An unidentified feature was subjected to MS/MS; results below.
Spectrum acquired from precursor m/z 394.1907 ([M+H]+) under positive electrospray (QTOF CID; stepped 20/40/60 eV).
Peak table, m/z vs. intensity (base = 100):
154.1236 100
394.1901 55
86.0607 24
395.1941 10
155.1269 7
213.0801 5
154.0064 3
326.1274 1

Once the [M+H]+ adduct is accounted for, M = 394.1907 - 1.0073 = 393.1834 Da.
81 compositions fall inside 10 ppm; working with C20H28ClN3O3 (+3.8 ppm; RDBE 8).
With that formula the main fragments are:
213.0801 C10H14ClN2O+, loss of C10H15NO2
154.1236 C9H16NO+, loss of C11H13ClN2O2
154.0064 C7H5ClNO+, loss of C13H24N2O2
86.0607 C4H8NO+, loss of C16H21ClN2O2
Portions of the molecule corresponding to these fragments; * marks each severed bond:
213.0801 *Nc1ccc(C(=O)NCCC)c(Cl)c1
154.1236 *C1COCCN1CC1CCC1
86.0607 *C(=O)NCCC
Everything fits CCCNC(=O)c1ccc(NC(=O)C2COCCN2CC2CCC2)cc1Cl, a C20H28ClN3O3 molecule.
